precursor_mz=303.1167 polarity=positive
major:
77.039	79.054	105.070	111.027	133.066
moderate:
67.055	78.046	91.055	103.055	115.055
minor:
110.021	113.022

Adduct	[M+H]+
Formula	C16H18N2O2S
Groups	alcohol; urea; benzene ring; thiophene
Smiles	CC(NC(=O)NC1c2ccccc2CC1O)c1cccs1
Name	3-[(1S,2R)-2-hydroxy-2,3-dihydro-1H-inden-1-yl]-1-[1-(thiophen-2-yl)ethyl]urea
Instrument	Bruker timsTOF Pro 2
Collision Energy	60 eV
Ccs	164.3
